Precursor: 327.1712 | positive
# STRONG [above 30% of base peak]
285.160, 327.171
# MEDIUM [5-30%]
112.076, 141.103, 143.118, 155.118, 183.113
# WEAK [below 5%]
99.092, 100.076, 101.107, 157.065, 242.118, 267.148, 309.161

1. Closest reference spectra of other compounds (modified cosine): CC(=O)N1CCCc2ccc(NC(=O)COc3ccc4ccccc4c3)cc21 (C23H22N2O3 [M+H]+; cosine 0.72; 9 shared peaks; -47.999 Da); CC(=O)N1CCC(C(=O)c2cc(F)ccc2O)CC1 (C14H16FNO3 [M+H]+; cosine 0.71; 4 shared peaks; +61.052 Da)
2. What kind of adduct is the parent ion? [M+H]+
3. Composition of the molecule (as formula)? C19H22N2O3
4. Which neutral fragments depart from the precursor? C2H2O (ketene) to 285.160
5. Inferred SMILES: CC(=O)N1CCCN(C(=O)COc2ccc3ccccc3c2)CC1
6. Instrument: Bruker timsTOF Pro 2
7. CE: 20 eV
8. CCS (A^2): 166.6
